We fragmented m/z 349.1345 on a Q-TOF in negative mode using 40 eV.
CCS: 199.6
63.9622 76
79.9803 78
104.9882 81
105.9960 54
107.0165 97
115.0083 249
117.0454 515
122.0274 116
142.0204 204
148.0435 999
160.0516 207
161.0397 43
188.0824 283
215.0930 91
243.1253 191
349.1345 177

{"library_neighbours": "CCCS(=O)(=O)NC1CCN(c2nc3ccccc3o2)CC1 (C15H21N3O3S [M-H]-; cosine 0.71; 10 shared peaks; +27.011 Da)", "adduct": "[M-H]-", "formula": "C16H22N4O3S", "fragments": "188.0824 C10H10N3O-; 160.0516 C8H6N3O-; 148.0435 C5H10NO2S-; 142.0204 C5H6N2OS-; 117.0454 C7H5N2-", "smiles": "CCCS(=O)(=O)NC1CCN(c2nc(-c3ccccc3)no2)CC1"}
